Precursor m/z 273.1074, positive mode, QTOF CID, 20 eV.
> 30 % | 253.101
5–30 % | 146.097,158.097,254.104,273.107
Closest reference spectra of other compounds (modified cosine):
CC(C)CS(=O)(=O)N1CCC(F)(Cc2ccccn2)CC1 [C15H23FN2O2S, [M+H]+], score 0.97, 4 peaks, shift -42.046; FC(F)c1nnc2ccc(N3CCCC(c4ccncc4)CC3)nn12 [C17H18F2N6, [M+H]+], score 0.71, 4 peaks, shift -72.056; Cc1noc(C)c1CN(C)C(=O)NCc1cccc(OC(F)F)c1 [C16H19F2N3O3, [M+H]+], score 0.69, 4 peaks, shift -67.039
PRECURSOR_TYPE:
[M+H]+
Formulas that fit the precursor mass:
C9H18F2N2O3S (-1.8 ppm), C12H17FN2O2S (+2.4 ppm), C17H14F2O (-4.2 ppm), C15H16N2OS (+6.6 ppm); 28 CHNOPSFCl formulas within 10 ppm
Anyone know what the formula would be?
C12H17FN2O2S
Product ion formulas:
253.101 C12H17N2O2S+
Calc. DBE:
5
Putative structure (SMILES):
C1(F)(Cc2ccccn2)CCN(S(C)(=O)=O)CC1
Can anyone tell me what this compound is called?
2-[(4-fluoro-1-methanesulfonylpiperidin-4-yl)methyl]pyridine
